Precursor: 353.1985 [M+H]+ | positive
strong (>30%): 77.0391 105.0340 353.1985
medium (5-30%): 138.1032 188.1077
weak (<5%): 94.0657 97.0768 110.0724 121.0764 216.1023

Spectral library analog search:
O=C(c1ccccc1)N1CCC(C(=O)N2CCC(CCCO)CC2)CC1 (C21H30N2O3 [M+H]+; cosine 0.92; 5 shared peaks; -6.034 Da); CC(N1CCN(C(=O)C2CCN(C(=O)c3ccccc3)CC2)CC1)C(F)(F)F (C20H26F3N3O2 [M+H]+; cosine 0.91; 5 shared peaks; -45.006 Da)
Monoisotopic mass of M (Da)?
352.1899
Determine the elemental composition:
C20H24N4O2
Precursor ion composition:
C20H25N4O2+
Assign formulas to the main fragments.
138.1032 C7H12N3+; 105.0340 C7H5O+; 77.0391 C6H5+
What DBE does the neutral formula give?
11
2D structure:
Cn1nc2c(c1NC(=O)C1CCN(C(=O)c3ccccc3)CC1)CCC2
Instrument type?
Bruker timsTOF Pro 2
Collision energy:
20/40/60 eV combined
Collision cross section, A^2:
180.9
